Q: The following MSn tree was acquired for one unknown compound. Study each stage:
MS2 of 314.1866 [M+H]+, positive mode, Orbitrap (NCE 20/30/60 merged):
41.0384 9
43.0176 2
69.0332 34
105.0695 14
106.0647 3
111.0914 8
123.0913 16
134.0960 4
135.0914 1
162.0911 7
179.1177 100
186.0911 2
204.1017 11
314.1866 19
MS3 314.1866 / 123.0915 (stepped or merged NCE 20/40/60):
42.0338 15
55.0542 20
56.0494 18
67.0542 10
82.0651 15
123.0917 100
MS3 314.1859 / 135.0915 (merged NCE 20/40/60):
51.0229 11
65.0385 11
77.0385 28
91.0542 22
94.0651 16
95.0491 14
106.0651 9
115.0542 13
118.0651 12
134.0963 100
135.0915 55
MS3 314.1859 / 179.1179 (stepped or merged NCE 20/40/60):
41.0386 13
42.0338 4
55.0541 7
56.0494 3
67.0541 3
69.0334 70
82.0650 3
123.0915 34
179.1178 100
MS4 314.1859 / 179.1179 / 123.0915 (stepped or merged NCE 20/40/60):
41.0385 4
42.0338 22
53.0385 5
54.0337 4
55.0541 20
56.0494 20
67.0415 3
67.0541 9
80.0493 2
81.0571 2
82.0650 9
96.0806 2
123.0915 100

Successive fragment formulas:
C18H24N3O2+, minus C11H13NO2 gives C7H11N2+
C18H24N3O2+, minus C10H13NO2 gives C8H11N2+
C18H24N3O2+, minus C8H9NO gives C10H15N2O+, minus C3H4O gives C7H11N2+
Best-fit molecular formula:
C18H23N3O2
2D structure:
CC(=O)c1ccc(NC(=O)C(C)Cn2nc(C)c(C)c2C)cc1
